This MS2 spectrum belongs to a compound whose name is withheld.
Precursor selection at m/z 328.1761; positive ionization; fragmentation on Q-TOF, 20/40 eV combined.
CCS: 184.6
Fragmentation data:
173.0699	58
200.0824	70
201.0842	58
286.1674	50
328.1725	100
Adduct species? [M+H]+
Which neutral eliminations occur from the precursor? C2H2O (ketene) to 286.1674
Which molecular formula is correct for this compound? C17H21N5O2
Structure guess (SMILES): N(C(=O)c1cc[nH]n1)c1cccc(CN2CCN(C(C)=O)CC2)c1
